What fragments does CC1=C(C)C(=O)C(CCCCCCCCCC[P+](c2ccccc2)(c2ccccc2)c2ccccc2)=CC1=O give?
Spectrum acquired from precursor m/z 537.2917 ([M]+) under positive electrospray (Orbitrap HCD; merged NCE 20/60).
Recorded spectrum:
Major:
537.2910	289.1139	275.0982	262.0900	199.0667
Moderate:
263.0976	185.0512	183.0356
